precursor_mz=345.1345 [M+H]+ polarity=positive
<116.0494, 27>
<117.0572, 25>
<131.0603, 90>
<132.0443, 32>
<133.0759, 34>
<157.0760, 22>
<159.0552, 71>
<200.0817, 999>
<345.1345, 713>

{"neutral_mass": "344.1273", "formula": "C20H16N4O2", "precursor_ion": "C20H17N4O2+", "fragments": "200.0817 C11H10N3O+; 159.0552 C9H7N2O+", "smiles": "n1(-c2ccccc2)nc(C)cc1NC(=O)c1cc(-c2ccccc2)on1", "instrument": "Orbitrap ID-X", "collision_energy": "NCE 20/45/60 merged"}
